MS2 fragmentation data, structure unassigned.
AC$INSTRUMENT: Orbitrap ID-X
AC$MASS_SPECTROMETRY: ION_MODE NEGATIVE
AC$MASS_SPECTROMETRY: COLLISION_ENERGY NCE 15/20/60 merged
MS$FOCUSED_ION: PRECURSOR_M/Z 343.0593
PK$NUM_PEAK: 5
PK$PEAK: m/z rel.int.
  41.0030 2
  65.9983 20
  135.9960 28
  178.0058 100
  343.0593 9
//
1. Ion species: [M-H]-
2. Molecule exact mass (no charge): 344.0676
3. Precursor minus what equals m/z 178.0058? C7H7N3O2
4. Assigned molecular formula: C16H13ClN4O3
5. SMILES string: Cn1nc(C(=O)NCc2cc(-c3ccc(Cl)cc3)on2)ccc1=O
